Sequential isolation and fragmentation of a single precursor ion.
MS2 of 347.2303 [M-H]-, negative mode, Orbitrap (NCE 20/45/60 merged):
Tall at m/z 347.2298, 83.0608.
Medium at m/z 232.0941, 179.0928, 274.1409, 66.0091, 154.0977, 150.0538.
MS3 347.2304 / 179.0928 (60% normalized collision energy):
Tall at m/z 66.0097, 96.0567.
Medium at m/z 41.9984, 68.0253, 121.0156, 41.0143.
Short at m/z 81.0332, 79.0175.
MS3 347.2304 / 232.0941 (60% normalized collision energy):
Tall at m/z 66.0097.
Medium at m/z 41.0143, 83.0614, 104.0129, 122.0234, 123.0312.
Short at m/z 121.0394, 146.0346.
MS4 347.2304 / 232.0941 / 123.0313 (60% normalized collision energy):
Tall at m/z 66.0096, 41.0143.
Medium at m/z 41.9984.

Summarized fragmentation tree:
C16H27N8O-, minus C7H17N gives C9H10N7O-
1. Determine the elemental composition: C16H28N8O
2. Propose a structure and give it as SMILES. C(C)(C)Nc1nc(NC(C)C)nc(N(C#N)CC(=O)N(CC)CC)n1
